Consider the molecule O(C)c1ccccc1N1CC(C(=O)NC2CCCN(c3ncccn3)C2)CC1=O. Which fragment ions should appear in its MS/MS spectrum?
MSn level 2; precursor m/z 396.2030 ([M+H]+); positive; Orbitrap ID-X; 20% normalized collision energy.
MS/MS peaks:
136.076=13(C8H10NO+)  162.102=85(C9H12N3+)  261.134=18(C13H17N4O2+)  396.203=100(C21H26N5O3+)
